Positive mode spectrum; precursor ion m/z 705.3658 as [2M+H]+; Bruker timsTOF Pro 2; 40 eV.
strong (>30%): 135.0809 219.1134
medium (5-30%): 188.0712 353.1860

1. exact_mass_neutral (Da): 352.1787
2. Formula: C21H24N2O3
3. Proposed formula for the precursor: C42H49N4O6+
4. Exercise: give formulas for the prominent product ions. 353.1860 C21H25N2O3+; 219.1134 C12H15N2O2+; 135.0809 C9H11O+
5. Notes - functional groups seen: amide, lactam, methoxy, benzene ring
6. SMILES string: COc1ccccc1C(C)N(C)C(=O)c1cccc(N2CCCC2=O)c1
